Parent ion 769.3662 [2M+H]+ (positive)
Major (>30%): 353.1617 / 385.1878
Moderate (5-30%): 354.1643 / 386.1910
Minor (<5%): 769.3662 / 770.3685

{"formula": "C20H24N4O4", "groups": "ester, amide, methoxy, urea, benzene ring", "smiles": "C1CCNC(=O)N1c1cccc(NC(=O)c2[nH]c(CC)c(C(=O)OC)c2C)c1", "name": "methyl 2-ethyl-4-methyl-5-{[3-(2-oxo-1,3-diazinan-1-yl)phenyl]carbamoyl}-1H-pyrrole-3-carboxylate", "instrument": "Bruker timsTOF Pro 2", "collision_energy": "20 eV", "ccs": "272.5"}
